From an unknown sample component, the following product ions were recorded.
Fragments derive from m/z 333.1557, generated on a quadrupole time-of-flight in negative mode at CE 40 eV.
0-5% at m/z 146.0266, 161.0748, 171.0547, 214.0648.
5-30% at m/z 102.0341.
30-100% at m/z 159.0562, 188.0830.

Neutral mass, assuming [M+HCOO]-: 333.1557 - 44.9982 = 288.1575 Da.
For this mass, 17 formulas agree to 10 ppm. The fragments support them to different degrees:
C15H20N4O2 -3.9 ppm, 98%
C7H22ClFN8O -4.9 ppm, 88%
C11H16N10 +5.4 ppm, 98%
Coverage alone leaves C15H20N4O2 and C11H16N10 tied. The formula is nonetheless C15H20N4O2 (-3.9 ppm, RDBE 8).
MS2 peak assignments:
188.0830 C10H10N3O-, loss of C6H11NO3
159.0562 C9H7N2O-, loss of C7H14N2O3
Hence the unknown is c1cccc2nc(CNC(=O)NC(C)(C)C)n(C)c(=O)c12, corresponding to C15H20N4O2.
Some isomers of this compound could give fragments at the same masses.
